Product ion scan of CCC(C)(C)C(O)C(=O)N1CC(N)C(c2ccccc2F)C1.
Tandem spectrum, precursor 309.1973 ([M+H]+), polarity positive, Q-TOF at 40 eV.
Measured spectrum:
85.041 : 4
109.046 : 18
127.055 : 8
135.062 : 9
144.082 : 4
146.047 : 10
147.061 : 38
162.072 : 3
164.051 : 4
164.088 : 100
181.114 : 14
Ion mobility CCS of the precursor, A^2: 172.4
